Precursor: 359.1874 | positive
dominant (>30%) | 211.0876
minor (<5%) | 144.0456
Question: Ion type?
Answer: [M+H]+
Question: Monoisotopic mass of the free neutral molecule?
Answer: 358.1794
Question: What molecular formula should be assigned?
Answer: C22H22N4O
Question: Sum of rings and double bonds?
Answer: 14
Question: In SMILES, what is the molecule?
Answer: N#CCCCn1cc(C(=O)N(Cc2ccccn2)C2CC2)c2ccccc21
Question: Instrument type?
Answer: Bruker timsTOF Pro 2
Question: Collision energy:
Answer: 40 eV
Question: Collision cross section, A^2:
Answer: 187.4
